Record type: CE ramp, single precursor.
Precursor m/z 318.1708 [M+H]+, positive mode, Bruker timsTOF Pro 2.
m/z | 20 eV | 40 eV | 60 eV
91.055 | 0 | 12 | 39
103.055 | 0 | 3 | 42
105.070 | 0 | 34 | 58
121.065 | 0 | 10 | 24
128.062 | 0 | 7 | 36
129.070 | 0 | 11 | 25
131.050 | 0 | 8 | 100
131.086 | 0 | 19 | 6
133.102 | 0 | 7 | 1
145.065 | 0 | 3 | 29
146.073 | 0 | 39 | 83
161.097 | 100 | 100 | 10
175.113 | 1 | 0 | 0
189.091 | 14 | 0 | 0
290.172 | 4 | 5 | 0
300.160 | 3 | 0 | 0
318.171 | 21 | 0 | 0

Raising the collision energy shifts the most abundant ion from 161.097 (C11H13O+) to 131.050 (C9H7O+).
Q: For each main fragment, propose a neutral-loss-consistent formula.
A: 189.091 C12H13O2+; 161.097 C11H13O+; 146.073 C10H10O+; 145.065 C10H9O+; 131.086 C10H11+; 131.050 C9H7O+; 129.070 C10H9+; 128.062 C10H8+
Q: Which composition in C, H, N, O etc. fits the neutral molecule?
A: C18H23NO4
Q: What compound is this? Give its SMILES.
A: COc1cc(C2(C(=O)N3CCCC(C(=O)O)C3)CC2)ccc1C
